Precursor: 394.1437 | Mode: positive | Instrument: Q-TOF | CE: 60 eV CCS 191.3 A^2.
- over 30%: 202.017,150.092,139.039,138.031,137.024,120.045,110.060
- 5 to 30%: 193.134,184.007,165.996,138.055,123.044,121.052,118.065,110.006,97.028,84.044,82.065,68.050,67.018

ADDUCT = [M+H]+
NEUTRAL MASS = 393.1358
CANDIDATE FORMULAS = C18H21ClFN5O2 (-0.9 ppm), C9H23ClF2N9O2P (-1.2 ppm), C18H23N3O5S (+1.5 ppm), C17H26Cl2FN3O2 (-5.6 ppm), C17H24N5O2PS (-6.1 ppm); 129 CHNOPSFCl formulas within 10 ppm
FORMULA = C18H23N3O5S
FRAGMENTS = 202.017 C7H8NO4S+; 165.996 C7H4NO2S+; 150.092 C9H12NO+; 120.045 C7H6NO+; 110.060 C6H8NO+
SMILES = COc1ccccc1N1CCN(C(=O)c2c(C)oc(C)c2S(N)(=O)=O)CC1
NAME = 4-[4-(2-methoxyphenyl)piperazine-1-carbonyl]-2,5-dimethylfuran-3-sulfonamide
